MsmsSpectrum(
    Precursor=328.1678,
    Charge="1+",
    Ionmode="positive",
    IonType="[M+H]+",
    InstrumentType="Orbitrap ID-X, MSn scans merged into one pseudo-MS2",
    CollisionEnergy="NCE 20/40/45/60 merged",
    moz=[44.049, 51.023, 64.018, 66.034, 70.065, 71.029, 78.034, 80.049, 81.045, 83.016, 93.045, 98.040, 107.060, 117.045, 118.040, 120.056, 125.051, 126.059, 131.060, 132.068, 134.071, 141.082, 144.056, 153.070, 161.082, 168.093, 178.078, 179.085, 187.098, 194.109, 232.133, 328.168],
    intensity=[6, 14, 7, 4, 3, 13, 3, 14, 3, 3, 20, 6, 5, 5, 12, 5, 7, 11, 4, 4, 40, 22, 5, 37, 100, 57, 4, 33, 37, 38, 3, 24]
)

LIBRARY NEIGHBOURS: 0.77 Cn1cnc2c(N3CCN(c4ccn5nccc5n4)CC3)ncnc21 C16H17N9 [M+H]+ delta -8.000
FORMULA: C16H18FN7
FRAGMENTS: 168.093 C8H11FN3+, 161.082 C8H9N4+, 134.071 C7H8N3+
RDBE: 11
GROUPS: piperazine, pyrimidine, aryl fluoride
SMILES: CCc1ncnc(N2CCN(c3ncnc4cc[nH]c34)CC2)c1F
